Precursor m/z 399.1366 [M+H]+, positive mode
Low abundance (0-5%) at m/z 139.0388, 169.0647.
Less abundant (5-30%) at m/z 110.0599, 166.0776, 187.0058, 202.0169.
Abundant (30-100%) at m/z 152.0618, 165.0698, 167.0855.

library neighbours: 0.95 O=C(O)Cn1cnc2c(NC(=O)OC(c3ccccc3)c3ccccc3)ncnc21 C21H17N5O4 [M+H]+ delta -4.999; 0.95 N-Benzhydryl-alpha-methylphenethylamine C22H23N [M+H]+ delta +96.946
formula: C21H22N2O4S
smiles: Cc1oc(C)c(S(N)(=O)=O)c1C(=O)N(C)Cc1ccccc1-c1ccccc1
instrument: Orbitrap ID-X
collision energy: NCE 60
